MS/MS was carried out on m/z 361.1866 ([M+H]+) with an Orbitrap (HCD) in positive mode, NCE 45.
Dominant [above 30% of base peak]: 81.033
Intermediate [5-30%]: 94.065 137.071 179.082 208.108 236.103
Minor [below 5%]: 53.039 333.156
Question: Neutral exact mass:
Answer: 360.1798
Question: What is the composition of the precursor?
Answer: C18H25N4O4+
Question: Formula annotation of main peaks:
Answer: 236.103 C11H14N3O3+, 208.108 C10H14N3O2+, 179.082 C9H11N2O2+, 137.071 C7H9N2O+, 94.065 C6H8N+, 81.033 C5H5O+, 53.039 C4H5+
Question: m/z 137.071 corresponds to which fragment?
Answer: C7H9N2O+
Question: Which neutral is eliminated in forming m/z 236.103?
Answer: C7H11NO
Question: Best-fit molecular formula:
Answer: C18H24N4O4
Question: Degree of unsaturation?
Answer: 9
Question: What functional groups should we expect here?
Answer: amide, aniline nitrogen, piperidine, furan, pyrimidine
Question: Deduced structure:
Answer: CCn1c(N2CCCC(C(=O)NCc3ccco3)C2)cc(=O)n(C)c1=O
Question: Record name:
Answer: 1-(3-ETHYL-1-METHYL-2,6-DIOXO-1,2,3,6-TETRAHYDROPYRIMIDIN-4-YL)-N-[(FURAN-2-YL)METHYL]PIPERIDINE-3-CARBOXAMIDE
